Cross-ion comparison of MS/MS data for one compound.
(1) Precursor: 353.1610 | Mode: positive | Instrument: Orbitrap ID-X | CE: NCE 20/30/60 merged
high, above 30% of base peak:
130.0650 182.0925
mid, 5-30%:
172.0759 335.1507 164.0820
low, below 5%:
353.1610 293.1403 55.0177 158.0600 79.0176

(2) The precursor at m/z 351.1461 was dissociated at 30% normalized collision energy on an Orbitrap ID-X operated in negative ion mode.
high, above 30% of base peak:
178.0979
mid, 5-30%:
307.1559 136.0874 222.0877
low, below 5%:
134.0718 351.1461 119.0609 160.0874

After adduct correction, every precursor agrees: 352.1537 from 353.1610 as [M+H]+; 352.1534 from 351.1461 as [M-H]-.
Formula	C19H20N4O3
Fragments	from the [M+H]+ precursor, 335.1507 C19H19N4O2+; 182.0925 C8H12N3O2+; 172.0759 C11H10NO+; 164.0820 C8H10N3O+; 130.0650 C9H8N+
Smiles	CC1Cn2nc(C(=O)O)cc2CN1C(=O)CCc1c[nH]c2ccccc12
